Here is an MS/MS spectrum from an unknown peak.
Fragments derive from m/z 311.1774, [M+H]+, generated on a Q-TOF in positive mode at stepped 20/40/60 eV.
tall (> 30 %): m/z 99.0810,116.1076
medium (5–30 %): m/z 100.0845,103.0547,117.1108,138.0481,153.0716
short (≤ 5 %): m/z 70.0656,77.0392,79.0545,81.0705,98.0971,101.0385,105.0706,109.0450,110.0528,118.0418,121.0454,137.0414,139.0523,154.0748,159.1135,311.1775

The [M+H]+ assignment implies a neutral mass of 311.1774 - 1.0073 = 310.1701 Da.
Tolerance 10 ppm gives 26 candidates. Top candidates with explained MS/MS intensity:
C16H23FN2O3 +2.7 ppm, 94%
C16H26N2O2S -4.4 ppm, 77%
C10H24FN6O2P +6.1 ppm, 78%
C19H22N2O2 +6.4 ppm, 77%
C9H20F2N8O2 +7.7 ppm, 79%
C16H23FN2O3 accounts for the largest share of fragment intensity and is selected (+2.7 ppm, RDBE 6).
Taking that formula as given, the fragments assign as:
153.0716 C9H10FO+, loss of C7H14N2O2
138.0481 C8H7FO+, loss of C8H17N2O2
116.1076 C6H14NO+, loss of C10H10FNO2
103.0547 C8H7+, loss of C8H17FN2O3
99.0810 C6H11O+, loss of C10H13FN2O2
Cleavage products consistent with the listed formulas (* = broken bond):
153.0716 *C(C)c1ccc(F)c(OC)c1
116.1076 *NC(C)C1CCCO1
99.0810 *C(C)C1CCCO1
Answer: C16H23FN2O3, COc1cc(C(C)NC(=O)NC(C)C2CCCO2)ccc1F
